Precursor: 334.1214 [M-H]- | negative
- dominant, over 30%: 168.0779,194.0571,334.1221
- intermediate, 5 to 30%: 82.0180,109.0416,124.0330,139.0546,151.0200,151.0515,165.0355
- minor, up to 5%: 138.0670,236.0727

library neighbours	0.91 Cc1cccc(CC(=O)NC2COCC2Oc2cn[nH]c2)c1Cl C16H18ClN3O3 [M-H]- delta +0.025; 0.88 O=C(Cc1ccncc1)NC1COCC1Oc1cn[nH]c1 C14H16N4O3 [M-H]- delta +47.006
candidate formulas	C16H18FN3O4 (+1.6 ppm), C13H19F2N3O5 (-1.8 ppm), C14H23FNO5P (-3.3 ppm), C12H24ClF2NO5 (-7.3 ppm), C14H26NO4PS (-10.0 ppm); 59 CHNOPSFCl formulas within 10 ppm
formula	C16H18FN3O4
fragments	236.0727 C12H11FNO3-; 194.0571 C8H8N3O3-; 168.0779 C7H10N3O2-; 165.0355 C9H6FO2-; 151.0515 C7H7N2O2-; 151.0200 C8H4FO2-; 138.0670 C6H8N3O-
rdbe	9
smiles	COc1ccc(F)cc1CC(=O)NC1COCC1Oc1cn[nH]c1
name	2-(5-fluoro-2-methoxyphenyl)-N-[(3S,4S)-4-(1H-pyrazol-4-yloxy)oxolan-3-yl]acetamide
instrument	Bruker timsTOF Pro 2
collision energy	20 eV
ccs	173.6
